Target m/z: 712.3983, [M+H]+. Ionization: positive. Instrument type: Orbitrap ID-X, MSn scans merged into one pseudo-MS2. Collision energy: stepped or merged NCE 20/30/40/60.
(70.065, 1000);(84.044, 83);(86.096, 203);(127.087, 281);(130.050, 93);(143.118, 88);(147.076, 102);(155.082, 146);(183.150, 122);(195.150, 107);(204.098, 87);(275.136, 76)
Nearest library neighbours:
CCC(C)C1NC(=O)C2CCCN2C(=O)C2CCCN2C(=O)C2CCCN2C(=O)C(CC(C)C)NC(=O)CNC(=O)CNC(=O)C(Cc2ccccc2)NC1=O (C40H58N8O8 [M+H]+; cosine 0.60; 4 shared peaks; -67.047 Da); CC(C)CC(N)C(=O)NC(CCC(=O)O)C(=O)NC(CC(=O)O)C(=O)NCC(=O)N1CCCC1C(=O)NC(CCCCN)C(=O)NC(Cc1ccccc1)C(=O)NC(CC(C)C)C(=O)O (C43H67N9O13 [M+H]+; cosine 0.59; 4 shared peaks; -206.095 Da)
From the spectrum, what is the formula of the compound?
C31H53N9O10
Peak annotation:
183.150 C10H19N2O+, 155.082 C7H11N2O2+, 127.087 C6H11N2O+, 86.096 C5H12N+, 70.065 C4H8N+
Indicative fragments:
86.096 = leucine/isoleucine immonium, 70.065 = pyrrolinium (proline/pyrrolidine immonium)
Inferred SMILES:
CCC(C)C(NC(=O)CNC(=O)C(CC(C)C)NC(=O)C1CCCN1C(=O)CN)C(=O)NC(C)C(=O)NCC(=O)NC(CCC(N)=O)C(=O)O
Which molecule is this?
Gplgiagq
